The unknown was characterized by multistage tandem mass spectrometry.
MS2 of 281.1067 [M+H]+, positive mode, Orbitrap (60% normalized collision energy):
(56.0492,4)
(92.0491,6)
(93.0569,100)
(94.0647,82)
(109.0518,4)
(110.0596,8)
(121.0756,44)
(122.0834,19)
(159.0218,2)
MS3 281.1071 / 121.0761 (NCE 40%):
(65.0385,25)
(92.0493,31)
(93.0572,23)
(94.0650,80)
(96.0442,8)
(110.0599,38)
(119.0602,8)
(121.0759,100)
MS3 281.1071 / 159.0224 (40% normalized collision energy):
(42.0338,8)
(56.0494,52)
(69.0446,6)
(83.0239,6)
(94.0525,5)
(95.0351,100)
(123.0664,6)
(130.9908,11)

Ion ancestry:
C12H17N4O2S+, minus C5H8N2O2S gives C7H9N2+
C12H17N4O2S+, minus C7H10N2 gives C5H7N2O2S+
Which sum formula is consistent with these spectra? C12H16N4O2S. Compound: 1-ethyl-N-methyl-N-(6-methylpyridin-2-yl)-1H-pyrazole-4-sulfonamide. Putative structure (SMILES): CCn1cc(S(=O)(=O)N(C)c2cccc(C)n2)cn1.
